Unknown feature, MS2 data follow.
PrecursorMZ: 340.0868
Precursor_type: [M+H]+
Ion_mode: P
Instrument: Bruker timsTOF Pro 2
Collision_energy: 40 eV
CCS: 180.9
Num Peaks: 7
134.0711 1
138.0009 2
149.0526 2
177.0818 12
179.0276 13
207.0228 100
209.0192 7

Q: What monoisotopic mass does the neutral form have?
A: 339.0790
Q: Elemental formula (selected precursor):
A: C16H14N5O2S+
Q: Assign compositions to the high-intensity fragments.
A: 207.0228 C9H7N2O2S+; 179.0276 C8H7N2OS+
Q: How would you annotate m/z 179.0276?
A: C8H7N2OS+
Q: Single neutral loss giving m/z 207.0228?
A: C7H7N3
Q: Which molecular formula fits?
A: C16H13N5O2S
Q: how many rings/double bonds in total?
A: 13
Q: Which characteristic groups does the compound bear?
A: amide, benzene ring, thiophene, imidazole, pyrimidine
Q: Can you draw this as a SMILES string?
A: Cc1c(C(=O)Nc2nc3ccccc3[nH]2)sc2ncn(C)c(=O)c12
